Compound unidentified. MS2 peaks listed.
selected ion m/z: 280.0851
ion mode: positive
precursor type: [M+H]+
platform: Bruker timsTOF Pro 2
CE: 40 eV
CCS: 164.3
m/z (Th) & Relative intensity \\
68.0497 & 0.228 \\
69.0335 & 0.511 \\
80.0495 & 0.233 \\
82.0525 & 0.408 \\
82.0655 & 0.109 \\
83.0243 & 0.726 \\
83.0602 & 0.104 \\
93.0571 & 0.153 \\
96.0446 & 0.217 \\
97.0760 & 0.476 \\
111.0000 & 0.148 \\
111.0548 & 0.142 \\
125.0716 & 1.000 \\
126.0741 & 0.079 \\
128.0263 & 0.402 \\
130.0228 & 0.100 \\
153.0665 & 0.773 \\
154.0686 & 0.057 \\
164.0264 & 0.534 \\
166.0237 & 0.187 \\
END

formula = C13H14ClN3O2
smiles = Cc1noc(CCCC(=O)Nc2cccc(Cl)c2)n1
